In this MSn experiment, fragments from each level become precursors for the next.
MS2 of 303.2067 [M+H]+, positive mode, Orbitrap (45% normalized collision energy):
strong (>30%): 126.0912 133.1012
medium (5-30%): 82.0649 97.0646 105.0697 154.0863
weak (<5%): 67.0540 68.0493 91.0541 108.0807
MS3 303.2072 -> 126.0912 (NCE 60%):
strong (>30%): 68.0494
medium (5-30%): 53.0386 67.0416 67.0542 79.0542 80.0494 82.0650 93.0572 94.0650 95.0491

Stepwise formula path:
C18H27N2O2+ -(C11H15NO)-> C7H12NO+
1. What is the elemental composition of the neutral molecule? C18H26N2O2
2. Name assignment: rac-(3aR,7aR)-N-{[4-(propan-2-yl)phenyl]methyl}-octahydropyrano[3,4-c]pyrrole-7a-carboxamide
3. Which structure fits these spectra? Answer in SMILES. CC(C)c1ccc(CNC(=O)C23CCOCC2CNC3)cc1
